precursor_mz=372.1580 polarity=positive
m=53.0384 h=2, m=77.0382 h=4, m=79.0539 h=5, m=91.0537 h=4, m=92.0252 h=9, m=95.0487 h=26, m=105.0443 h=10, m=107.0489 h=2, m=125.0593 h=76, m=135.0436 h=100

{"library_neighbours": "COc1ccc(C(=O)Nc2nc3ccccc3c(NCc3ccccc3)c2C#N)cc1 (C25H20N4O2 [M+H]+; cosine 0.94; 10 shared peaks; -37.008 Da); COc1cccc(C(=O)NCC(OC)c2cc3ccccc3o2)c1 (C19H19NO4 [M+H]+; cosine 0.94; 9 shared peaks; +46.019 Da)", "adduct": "[M+H-H2O]+", "formula": "C24H23NO4", "smiles": "CCC(Oc1cccc(NC(=O)c2cccc(OC)c2)c1)C(=O)c1ccccc1", "instrument": "Orbitrap ID-X", "collision_energy": "NCE 60%"}
